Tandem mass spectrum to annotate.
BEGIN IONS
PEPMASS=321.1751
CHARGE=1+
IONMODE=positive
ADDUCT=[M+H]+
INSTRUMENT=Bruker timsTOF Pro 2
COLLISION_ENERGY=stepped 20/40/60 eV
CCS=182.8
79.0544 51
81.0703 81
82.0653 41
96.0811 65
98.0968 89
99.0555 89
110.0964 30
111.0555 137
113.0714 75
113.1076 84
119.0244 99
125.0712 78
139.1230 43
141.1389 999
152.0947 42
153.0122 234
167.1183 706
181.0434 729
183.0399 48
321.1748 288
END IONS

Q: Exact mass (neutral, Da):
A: 320.1671
Q: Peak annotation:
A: 181.0434 C8H9N2OS+; 167.1183 C9H15N2O+; 153.0122 C6H5N2OS+; 141.1389 C8H17N2+; 119.0244 C6H3N2O+
Q: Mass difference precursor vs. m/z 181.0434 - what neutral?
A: C8H16N2
Q: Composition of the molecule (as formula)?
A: C16H24N4OS
Q: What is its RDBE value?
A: 7
Q: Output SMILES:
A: c1nc(SCC)ccc1NC(=O)N1CCC2CCC(C1)N2C
